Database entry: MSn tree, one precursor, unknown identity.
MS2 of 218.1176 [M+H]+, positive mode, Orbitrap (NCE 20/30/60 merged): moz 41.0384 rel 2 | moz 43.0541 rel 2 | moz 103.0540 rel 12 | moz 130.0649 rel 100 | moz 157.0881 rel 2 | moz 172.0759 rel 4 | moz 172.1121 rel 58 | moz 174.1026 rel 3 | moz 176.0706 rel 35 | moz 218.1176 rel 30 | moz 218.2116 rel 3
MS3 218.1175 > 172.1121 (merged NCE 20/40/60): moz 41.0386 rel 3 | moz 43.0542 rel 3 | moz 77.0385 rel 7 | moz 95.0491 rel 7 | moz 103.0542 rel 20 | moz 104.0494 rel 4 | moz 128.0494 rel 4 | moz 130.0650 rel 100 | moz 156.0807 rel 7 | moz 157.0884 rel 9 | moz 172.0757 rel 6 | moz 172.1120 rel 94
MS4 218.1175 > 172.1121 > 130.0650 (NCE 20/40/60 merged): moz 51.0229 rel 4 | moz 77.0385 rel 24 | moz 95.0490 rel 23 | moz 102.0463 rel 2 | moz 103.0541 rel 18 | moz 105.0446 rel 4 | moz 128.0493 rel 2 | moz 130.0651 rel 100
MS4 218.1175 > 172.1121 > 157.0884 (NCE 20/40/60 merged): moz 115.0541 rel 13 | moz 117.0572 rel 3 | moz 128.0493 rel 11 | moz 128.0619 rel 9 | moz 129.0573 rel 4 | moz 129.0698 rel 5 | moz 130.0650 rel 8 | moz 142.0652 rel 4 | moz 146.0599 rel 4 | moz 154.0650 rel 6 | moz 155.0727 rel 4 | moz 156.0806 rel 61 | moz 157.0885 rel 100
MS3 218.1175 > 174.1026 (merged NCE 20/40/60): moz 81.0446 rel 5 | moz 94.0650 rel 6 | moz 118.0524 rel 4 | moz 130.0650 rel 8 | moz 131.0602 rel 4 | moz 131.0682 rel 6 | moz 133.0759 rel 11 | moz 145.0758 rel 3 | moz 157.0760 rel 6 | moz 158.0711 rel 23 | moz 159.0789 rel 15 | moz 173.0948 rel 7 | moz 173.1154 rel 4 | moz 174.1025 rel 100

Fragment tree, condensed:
C13H16NO2+ -(CH2O2)-> C12H14N+ -(C3H6)-> C9H8N+
C13H16NO2+ -(CH2O2)-> C12H14N+ -(CH3)-> C11H11N+
C13H16NO2+ -(CH2NO)-> C12H14O+
Provide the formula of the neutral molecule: C13H15NO2. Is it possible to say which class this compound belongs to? Organoheterocyclic compounds > Indoles and derivatives. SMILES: c1ccc2c(c1)c(CC(=O)O)cn2C(C)C.
